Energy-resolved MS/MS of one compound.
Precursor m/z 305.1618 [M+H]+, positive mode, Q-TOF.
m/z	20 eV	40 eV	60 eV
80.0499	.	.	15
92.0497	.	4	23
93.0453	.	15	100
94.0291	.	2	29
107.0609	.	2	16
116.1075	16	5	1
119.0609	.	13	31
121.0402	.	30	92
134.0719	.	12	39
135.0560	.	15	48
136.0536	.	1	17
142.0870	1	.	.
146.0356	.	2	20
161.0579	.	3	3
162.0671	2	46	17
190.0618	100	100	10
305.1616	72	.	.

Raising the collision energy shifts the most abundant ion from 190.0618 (C9H8N3O2+) to 93.0453 (C5H5N2+).
fragments: 190.0618 C9H8N3O2+; 162.0671 C8H8N3O+; 146.0356 C7H4N3O+; 135.0560 C7H7N2O+; 134.0719 C7H8N3+; 121.0402 C6H5N2O+; 119.0609 C7H7N2+; 116.1075 C6H14NO+
formula: C15H20N4O3
smiles: CC1COCCN(C(=O)Nc2cn(C)nc2-c2ccco2)C1
